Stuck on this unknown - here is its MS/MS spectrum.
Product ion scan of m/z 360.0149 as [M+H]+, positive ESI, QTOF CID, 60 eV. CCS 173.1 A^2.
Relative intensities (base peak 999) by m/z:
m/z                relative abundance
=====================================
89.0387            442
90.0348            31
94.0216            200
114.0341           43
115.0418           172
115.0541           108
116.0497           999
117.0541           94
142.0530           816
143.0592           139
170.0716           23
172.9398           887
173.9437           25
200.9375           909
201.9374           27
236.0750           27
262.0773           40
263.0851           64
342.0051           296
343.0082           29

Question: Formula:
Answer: C16H11BrFN3O
Question: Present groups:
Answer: amide; benzene ring; pyrazole; aryl fluoride; aryl bromide
Question: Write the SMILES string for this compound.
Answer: O=C(Nc1ccn(-c2ccccc2)n1)c1cc(Br)ccc1F
